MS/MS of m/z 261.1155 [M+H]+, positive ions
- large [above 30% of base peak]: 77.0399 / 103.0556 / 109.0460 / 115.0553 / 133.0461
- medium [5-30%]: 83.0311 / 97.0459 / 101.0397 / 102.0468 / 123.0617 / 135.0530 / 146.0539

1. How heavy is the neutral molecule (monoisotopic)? 260.1073
2. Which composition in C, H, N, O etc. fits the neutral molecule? C13H13FN4O
3. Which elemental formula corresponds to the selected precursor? C13H14FN4O+
4. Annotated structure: O=C(Cn1ccnn1)NC1CC1c1ccc(F)cc1
5. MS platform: Bruker timsTOF Pro 2
6. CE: 60 eV
7. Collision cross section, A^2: 168.4
